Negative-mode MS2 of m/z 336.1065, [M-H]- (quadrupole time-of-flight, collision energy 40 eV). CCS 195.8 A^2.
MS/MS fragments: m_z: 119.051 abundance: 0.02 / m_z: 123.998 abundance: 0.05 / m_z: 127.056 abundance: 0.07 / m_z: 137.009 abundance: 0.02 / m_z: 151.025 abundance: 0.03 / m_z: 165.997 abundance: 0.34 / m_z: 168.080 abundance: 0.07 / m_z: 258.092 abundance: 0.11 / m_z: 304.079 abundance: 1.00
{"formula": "C20H19NO2S", "smiles": "CC(NC(=O)c1ccccc1S(C)=O)c1ccc2ccccc2c1"}
